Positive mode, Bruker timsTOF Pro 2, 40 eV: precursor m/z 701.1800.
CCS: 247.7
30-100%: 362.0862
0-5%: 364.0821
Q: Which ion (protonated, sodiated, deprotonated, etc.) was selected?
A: [2M+Na]+
Q: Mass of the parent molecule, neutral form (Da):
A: 339.0963
Q: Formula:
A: C16H21NO3S2
